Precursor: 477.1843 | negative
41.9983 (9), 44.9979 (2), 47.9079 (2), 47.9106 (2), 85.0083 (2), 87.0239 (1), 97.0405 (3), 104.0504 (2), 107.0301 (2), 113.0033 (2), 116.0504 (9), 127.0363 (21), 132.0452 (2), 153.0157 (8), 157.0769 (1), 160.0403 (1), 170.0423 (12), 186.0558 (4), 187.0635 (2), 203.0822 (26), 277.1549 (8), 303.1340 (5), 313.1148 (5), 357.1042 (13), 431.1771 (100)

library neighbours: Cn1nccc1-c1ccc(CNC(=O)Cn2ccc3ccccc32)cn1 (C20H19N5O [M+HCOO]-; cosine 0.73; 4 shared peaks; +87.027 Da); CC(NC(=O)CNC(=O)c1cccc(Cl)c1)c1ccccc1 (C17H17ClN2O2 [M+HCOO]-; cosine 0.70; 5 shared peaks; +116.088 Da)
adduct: [M+HCOO]-
candidate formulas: C23H26F2N2O4 (+0.1 ppm), C20H30ClF5O2 (+1.5 ppm), C15H30F2N4O6S (+1.6 ppm), C23H30Cl2N4 (+3.1 ppm), C17H35F2N2O2PS2 (+3.5 ppm); 83 CHNOPSFCl formulas within 5 ppm
formula: C23H26F2N2O4
precursor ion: C24H27F2N2O6-
diagnostic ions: 41.9983 = cyanate
rdbe: 11
class: Organic acids and derivatives > Carboxylic acids and derivatives > Amino acids, peptides, and analogues
name: dapt
smiles: N(C(=O)Cc1cc(F)cc(F)c1)C(C)C(=O)NC(C(=O)OC(C)(C)C)c1ccccc1
instrument: Orbitrap ID-X, MSn scans merged into one pseudo-MS2
collision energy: NCE 15/20/40/60 merged
